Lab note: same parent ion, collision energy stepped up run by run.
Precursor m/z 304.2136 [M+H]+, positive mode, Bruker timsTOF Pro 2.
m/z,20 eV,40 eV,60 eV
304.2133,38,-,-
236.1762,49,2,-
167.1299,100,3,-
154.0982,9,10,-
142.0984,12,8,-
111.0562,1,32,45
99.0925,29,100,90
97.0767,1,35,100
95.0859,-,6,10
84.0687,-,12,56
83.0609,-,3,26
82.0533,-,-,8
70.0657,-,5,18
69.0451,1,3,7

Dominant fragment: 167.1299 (C8H15N4+) at low energy, 97.0767 (C5H9N2+) at high energy.
- Elemental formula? C16H25N5O
- Give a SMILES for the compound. CN1CCN(C(=O)NCCC2=CCCC2)CC1c1ncc[nH]1
- Which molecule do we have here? N-[2-(cyclopent-1-en-1-yl)ethyl]-3-(1H-imidazol-2-yl)-4-methylpiperazine-1-carboxamide
